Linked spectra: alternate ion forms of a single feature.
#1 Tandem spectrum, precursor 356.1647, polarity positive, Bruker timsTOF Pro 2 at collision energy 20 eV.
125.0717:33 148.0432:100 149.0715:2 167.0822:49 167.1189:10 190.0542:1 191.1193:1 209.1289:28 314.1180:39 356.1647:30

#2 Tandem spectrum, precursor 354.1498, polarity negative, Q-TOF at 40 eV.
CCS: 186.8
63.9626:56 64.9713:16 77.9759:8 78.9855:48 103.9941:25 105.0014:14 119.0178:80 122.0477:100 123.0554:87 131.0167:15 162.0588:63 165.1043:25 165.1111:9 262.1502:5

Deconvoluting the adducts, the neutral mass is 355.1574 from 356.1647 as [M+H]+; 355.1571 from 354.1498 as [M-H]-.
FORMULA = C16H25N3O4S
FRAGMENTS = from the [M+H]+ precursor, 314.1180 C13H20N3O4S+, 209.1289 C11H17N2O2+, 167.0822 C8H11N2O2+, 148.0432 C5H10NO2S+, 125.0717 C6H9N2O+
SMILES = Cc1cnc(OC(C)C)c(NC(=O)CC2CS(=O)(=O)CCN2C)c1
NAME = 2-(4-methyl-1,1-dioxo-1lambda6-thiomorpholin-3-yl)-N-[5-methyl-2-(propan-2-yloxy)pyridin-3-yl]acetamide
